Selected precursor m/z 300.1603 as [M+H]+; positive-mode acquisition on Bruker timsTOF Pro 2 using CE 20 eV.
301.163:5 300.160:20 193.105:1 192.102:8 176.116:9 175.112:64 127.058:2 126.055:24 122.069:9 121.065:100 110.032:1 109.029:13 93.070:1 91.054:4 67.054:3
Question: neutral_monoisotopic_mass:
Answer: 299.1521
Question: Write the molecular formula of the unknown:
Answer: C18H21NO3
Question: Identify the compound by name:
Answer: N-{[1-(2-methoxyphenyl)cyclobutyl]methyl}-3-methylfuran-2-carboxamide
Question: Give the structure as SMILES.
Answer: COc1ccccc1C1(CNC(=O)c2occc2C)CCC1
